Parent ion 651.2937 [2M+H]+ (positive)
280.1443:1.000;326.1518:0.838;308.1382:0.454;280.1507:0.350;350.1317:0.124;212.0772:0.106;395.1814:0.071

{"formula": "C18H19N3O3", "rdbe": "11", "groups": "carboxylic acid, amide, benzene ring, pyrimidine", "smiles": "Cc1nccc(-c2cccc(NC(=O)C3CCC(C(=O)O)C3)c2)n1", "instrument": "Bruker timsTOF Pro 2", "collision_energy": "60 eV", "ccs": "249.6"}
